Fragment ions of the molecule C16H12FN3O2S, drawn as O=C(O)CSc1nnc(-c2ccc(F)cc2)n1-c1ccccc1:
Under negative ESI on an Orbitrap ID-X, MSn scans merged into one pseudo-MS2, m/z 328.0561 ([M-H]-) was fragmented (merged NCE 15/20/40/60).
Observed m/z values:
193.011 100
165.005 84
117.046 63
57.976 60
109.012 34
284.066 32 C15H11FN3S-
270.050 24 C14H9FN3S-
41.014 13
144.999 10
238.079 6 C14H9FN3-
328.055 4 C16H11FN3O2S-
240.029 3
208.057 3
163.033 3
254.073 2
80.980 2
